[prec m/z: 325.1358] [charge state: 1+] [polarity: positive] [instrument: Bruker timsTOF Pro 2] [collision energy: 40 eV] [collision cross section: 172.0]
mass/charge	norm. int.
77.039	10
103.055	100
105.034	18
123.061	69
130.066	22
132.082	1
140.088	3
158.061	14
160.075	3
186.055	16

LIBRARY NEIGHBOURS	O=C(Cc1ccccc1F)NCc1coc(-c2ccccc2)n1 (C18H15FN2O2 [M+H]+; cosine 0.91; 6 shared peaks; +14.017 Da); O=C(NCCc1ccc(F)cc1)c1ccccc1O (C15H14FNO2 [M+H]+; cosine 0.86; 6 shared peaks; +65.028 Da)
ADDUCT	[M+H]+
NEUTRAL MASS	324.1274
CANDIDATE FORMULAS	C16H18F2N2O3 (-0.1 ppm), C10H20N4O8 (+1.3 ppm), C19H17FN2O2 (+3.4 ppm), C16H18F6 (-8.5 ppm); 50 CHNOPSFCl formulas within 10 ppm
FORMULA	C19H17FN2O2
FRAGMENTS	186.055 C11H8NO2+, 123.061 C8H8F+, 103.055 C8H7+
DIAGNOSTIC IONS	77.039 = phenyl
SMILES	O=C(Cc1coc(-c2ccccc2)n1)NCCc1cccc(F)c1
